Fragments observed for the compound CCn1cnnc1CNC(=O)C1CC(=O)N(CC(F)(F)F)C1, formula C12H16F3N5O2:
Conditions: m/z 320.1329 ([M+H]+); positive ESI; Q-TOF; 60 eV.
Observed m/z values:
70.040	60	C2H4N3+
82.040	31	C3H4N3+
83.011	8	C2H2F3+
91.036	4
92.031	4	C3H4F2N+
96.044	4	C5H6NO+
98.040	4
98.071	100	C4H8N3+
99.066	9	C3H7N4+
110.021	29	C3H3F3N+
110.072	42	C5H8N3+
112.037	5	C3H5F3N+
127.099	11	C5H11N4+
138.053	12	C5H7F3N+
146.042	7	C6H6F2NO+
166.047	4	C6H7F3NO+
CCS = 162.8
